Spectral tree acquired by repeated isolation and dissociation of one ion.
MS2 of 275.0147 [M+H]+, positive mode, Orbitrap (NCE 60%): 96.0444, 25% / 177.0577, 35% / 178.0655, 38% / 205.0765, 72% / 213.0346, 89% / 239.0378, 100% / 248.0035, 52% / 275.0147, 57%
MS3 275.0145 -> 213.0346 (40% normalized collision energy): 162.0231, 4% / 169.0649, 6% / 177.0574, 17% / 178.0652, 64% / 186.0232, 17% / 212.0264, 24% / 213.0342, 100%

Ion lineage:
C14H9Cl2N2+ -(CHClN)-> C13H8ClN+
Formula: C14H8Cl2N2
Smiles: C(#N)C(=Cc1cc(Cl)cc(Cl)c1)c1cccnc1
